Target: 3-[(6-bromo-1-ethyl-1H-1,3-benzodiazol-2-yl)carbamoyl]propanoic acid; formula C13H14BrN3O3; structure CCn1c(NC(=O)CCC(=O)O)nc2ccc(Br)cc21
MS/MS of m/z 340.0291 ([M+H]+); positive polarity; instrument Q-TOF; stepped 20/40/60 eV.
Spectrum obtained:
340.0293|803 C13H15BrN3O3+ / 322.0188|632 C13H13BrN3O2+ / 294.0244|113 C12H13BrN3O+ / 265.9932|161 C10H9BrN3O+ / 240.0138|999 C9H11BrN3+ / 211.9824|335 C7H7BrN3+ / 210.9744|97 / 133.0643|486
Ion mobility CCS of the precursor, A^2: 167.8
